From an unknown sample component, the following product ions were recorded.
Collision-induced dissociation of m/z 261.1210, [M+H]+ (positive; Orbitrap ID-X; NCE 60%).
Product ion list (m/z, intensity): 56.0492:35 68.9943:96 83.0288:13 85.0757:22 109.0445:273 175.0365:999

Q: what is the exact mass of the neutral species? 260.1136
For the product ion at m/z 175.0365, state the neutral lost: C4H10N2
What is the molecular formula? C12H15F3N2O
What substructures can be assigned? secondary amine, tertiary amine, benzene ring, piperazine, trifluoromethyl
Suggested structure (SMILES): FC(F)(F)Oc1ccc(CN2CCNCC2)cc1
